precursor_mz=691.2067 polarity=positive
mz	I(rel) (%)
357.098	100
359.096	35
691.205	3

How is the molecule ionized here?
[2M+Na]+
Neutral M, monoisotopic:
334.1084
Elemental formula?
C17H19ClN2O3
Which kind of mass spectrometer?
Bruker timsTOF Pro 2
Energy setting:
20 eV
CCS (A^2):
250.6
